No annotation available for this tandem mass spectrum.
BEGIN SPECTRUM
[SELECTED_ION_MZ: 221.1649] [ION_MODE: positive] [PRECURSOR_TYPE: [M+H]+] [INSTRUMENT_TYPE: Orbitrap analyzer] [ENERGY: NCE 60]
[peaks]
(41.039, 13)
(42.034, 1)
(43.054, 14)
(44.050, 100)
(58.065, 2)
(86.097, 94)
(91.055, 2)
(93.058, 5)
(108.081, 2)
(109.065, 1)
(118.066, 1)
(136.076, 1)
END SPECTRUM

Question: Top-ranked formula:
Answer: C13H20N2O
Question: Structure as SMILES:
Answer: CCCNC(C)C(=O)Nc1ccccc1C
Question: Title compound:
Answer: prilocaine
